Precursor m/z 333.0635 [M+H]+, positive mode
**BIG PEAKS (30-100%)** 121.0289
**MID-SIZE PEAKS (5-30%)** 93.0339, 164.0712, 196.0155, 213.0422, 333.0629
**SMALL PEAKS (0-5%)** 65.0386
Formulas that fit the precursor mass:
C16H13ClN2O4 (-0.5 ppm), C12H11F3N4O2S (+2.2 ppm), C9H10ClF5N6 (-4.0 ppm), C19H12ClF3 (-5.2 ppm), C9H15F3N4O2S2 (-7.9 ppm); 100 CHNOPSFCl formulas within 10 ppm
State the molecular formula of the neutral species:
C12H11F3N4O2S
Can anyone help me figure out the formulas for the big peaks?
213.0422 C5H8F3N4S+, 196.0155 C5H5F3N3S+, 164.0712 C9H10NO2+, 121.0289 C7H5O2+, 93.0339 C6H5O+, 65.0386 C5H5+
Structure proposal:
c1cc(C(=O)NCCNc2nnc(C(F)(F)F)s2)ccc1O
Instrument:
Bruker timsTOF Pro 2
CE:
20/40/60 eV combined
Collision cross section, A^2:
173.9
